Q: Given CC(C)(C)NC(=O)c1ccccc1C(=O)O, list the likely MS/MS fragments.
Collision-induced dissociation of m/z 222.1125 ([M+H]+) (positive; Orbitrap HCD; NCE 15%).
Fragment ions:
57.0699 8 C4H9+
74.0963 22 C4H12N+
148.0394 92 C8H6NO2+
149.0234 100 C8H5O3+
166.0501 32 C8H8NO3+
204.1021 15 C12H14NO2+
222.1127 27 C12H16NO3+
